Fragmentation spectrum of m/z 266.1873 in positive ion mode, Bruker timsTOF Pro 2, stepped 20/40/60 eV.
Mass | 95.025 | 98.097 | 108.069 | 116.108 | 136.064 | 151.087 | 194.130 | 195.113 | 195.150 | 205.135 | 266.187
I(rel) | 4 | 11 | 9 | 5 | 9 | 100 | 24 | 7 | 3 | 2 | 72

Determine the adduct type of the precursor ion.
[M+H]+
Neutral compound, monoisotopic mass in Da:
265.1790
Precursor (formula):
C14H24N3O2+
Top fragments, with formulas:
194.130 C10H16N3O+, 151.087 C8H11N2O+, 98.097 C6H12N+
What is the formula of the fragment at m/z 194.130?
C10H16N3O+
Neutral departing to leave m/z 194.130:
C4H8O
Q: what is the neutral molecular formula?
C14H23N3O2
Equivalents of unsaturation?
5
Predicted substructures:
amide; morpholine; pyrazole
Molecular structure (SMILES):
CC1(C)CN(C(=O)c2cc(C(C)(C)C)n[nH]2)CCO1
Compound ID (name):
4-(3-tert-butyl-1H-pyrazole-5-carbonyl)-2,2-dimethylmorpholine
